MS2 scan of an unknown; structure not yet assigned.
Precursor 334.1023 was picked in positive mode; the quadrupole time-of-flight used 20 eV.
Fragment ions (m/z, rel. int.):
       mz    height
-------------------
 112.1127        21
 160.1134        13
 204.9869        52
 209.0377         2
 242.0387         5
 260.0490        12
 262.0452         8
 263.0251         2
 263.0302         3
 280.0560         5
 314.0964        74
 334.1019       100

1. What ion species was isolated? [M+H]+
2. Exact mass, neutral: 333.0943
3. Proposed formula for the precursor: C15H19ClF2NO3+
4. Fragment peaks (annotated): 314.0964 C15H18ClFNO3+; 280.0560 C11H13ClF2NO3+; 260.0490 C11H12ClFNO3+; 204.9869 C8H4ClF2O2+; 112.1127 C7H14N+
5. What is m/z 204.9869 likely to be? C8H4ClF2O2+
6. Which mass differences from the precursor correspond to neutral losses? FH (hydrogen fluoride) to 314.0964
7. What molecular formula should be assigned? C15H18ClF2NO3
8. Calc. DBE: 6
9. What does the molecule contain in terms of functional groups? amide, benzene ring, aryl chloride
10. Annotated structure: CCC1CN(C(=O)c2cc(Cl)ccc2OC(F)F)CCCO1
